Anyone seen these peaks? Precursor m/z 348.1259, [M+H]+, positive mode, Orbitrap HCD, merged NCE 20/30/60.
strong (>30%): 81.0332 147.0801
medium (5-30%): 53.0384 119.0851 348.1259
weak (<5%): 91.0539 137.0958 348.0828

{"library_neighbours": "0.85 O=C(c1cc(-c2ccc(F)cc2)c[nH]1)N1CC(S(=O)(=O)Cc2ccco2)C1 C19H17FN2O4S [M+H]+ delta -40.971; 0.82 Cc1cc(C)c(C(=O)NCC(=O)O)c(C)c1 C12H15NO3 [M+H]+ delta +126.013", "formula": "C18H21NO4S", "fragments": "147.0801 C10H11O+; 119.0851 C9H11+; 81.0332 C5H5O+", "groups": "amide; sulfone; benzene ring; furan", "smiles": "Cc1cc(C)c(C(=O)N2CC(S(=O)(=O)Cc3ccco3)C2)c(C)c1"}
